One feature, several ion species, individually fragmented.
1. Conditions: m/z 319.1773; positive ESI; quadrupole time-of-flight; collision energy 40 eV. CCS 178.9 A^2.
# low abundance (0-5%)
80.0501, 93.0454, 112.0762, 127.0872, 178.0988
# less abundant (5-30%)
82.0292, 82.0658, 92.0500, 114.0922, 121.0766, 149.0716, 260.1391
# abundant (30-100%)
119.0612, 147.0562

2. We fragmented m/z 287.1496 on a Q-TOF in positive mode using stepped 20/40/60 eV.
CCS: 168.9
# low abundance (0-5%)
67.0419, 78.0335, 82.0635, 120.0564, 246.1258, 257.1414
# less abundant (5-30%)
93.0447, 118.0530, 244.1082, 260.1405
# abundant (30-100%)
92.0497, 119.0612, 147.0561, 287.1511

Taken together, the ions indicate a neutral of 318.1700 from 319.1773 as [M+H]+, 318.1685 from 287.1496 as [M+H-CH3OH]+.
Question: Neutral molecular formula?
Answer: C16H22N4O3
Question: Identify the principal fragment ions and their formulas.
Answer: from the [M+H]+ precursor, 149.0716 C8H9N2O+, 147.0562 C8H7N2O+, 119.0612 C7H7N2+, 114.0922 C6H12NO+, 82.0292 C4H4NO+
Question: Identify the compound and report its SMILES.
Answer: C(=O)(c1cnc(C2CC2)nc1)N1CCCC1(COC)C(=O)NC
